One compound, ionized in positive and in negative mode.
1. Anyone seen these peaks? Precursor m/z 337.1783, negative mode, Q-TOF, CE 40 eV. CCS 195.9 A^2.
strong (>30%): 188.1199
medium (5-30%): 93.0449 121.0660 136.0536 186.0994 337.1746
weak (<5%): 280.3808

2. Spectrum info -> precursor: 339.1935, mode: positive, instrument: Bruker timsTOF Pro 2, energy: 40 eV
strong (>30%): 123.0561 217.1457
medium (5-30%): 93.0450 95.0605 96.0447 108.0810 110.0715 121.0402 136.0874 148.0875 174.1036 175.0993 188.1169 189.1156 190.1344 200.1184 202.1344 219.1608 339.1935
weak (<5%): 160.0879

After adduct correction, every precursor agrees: 338.1856 from 337.1783 as [M-H]-; 338.1862 from 339.1935 as [M+H]+.
Formula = C18H22N6O
Fragments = from the [M-H]- precursor, 188.1199 C11H14N3-; 121.0660 C8H9O-; 93.0449 C5H5N2-
Smiles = Cc1nnccc1C(=O)N1CC(c2nc(C3CC3)n[nH]2)C(C2CC2)C1
